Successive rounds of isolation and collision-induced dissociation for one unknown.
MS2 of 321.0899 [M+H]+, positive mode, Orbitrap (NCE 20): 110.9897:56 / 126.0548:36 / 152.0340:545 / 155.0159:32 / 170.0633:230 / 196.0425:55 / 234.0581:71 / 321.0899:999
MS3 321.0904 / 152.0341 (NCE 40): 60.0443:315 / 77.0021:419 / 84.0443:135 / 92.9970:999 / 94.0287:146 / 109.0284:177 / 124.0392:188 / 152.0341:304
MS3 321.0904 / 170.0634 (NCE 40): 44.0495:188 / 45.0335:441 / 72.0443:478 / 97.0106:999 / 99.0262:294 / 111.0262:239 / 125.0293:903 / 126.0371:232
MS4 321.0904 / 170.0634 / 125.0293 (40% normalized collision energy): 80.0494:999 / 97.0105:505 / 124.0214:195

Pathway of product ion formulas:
C15H17N2O4S+, minus C8H11NOS gives C7H6NO3+
C15H17N2O4S+, minus C7H5NO3 gives C8H12NOS+, minus C2H5O gives C6H7NS+
Formula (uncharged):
C15H16N2O4S
Which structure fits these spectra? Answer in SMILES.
COc1cc(=O)[nH]cc1C(=O)N1CCOC(c2ccsc2)C1
